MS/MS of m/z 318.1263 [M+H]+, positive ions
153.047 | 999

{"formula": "C18H20ClNO2", "fragments": "153.047 C9H10Cl+", "groups": "carboxylic acid, secondary amine, benzene ring, aryl chloride", "smiles": "Cc1cc(Cl)cc(C)c1CNC(Cc1ccccc1)C(=O)O", "instrument": "Bruker timsTOF Pro 2", "collision_energy": "20 eV", "ccs": "172.2"}
